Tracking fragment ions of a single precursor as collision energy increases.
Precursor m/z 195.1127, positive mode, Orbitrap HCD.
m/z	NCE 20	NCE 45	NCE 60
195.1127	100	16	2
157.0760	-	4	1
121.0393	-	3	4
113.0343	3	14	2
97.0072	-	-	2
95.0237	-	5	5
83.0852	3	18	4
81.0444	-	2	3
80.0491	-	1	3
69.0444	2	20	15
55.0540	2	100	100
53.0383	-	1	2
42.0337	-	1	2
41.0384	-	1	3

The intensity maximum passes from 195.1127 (C10H15N2O2+) at low energy to 55.0540 (C4H7+) at high energy.
1. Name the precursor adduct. [M+H]+
2. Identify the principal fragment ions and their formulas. 113.0343 C4H5N2O2+; 83.0852 C6H11+; 69.0444 C3H5N2+; 55.0540 C4H7+
3. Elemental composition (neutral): C10H14N2O2
4. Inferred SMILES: O=C(O)c1cn[nH]c1C1CCCCC1
